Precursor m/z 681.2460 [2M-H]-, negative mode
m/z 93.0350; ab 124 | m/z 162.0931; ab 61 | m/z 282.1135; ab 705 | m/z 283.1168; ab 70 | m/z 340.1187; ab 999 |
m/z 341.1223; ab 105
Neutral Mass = 341.1263
Formula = C19H19NO5
Precursor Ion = C38H37N2O10-
Fragments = 340.1187 C19H18NO5-; 282.1135 C17H16NO3-; 162.0931 C10H12NO-; 93.0350 C6H5O-
Smiles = CC1CCN(C(=O)c2ccc(OCC(=O)O)cc2)c2c(O)cccc21
Instrument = Bruker timsTOF Pro 2
Collision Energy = 20/40/60 eV combined
Ccs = 252.3
